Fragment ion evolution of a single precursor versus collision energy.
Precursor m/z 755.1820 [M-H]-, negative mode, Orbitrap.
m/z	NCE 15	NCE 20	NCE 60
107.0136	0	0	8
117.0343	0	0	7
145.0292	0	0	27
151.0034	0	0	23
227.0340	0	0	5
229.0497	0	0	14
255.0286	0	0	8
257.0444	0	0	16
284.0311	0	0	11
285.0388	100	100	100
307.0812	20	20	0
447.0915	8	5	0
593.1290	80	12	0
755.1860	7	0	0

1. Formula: C36H36O18
2. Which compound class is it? Phenylpropanoids and polyketides > Flavonoids > Flavonoid glycosides
3. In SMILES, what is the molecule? C1(CO)OC(Oc2c(-c3ccc(O)cc3)oc3cc(OC4OC(CO)C(O)C(O)C4O)cc(O)c3c2=O)C(OC(=O)C=Cc2ccc(O)cc2)C(O)C1O
